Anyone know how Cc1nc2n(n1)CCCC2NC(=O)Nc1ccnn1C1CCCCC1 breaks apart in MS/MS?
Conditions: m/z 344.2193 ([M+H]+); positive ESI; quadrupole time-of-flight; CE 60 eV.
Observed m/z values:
| m/z | int |
| --- | --- |
| 68.0499 | 14 |
| 69.0452 | 5 |
| 82.0402 | 9 |
| 83.0857 | 2 |
| 84.0561 | 14 |
| 110.0357 | 50 |
| 136.0877 | 100 |
| 179.0947 | 2 |
CCS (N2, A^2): 186.0
